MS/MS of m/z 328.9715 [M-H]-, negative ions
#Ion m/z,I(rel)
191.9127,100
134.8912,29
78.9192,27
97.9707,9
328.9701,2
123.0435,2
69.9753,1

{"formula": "C10H11BrN4O2S", "fragments": "191.9127 C4H3BrNOS-; 78.9192 Br-", "diagnostic_ions": "78.9192 = bromide", "smiles": "COc1nsc(CNc2nnc(C3CC3)o2)c1Br", "instrument": "Bruker timsTOF Pro 2", "collision_energy": "stepped 20/40/60 eV", "ccs": "169.6"}
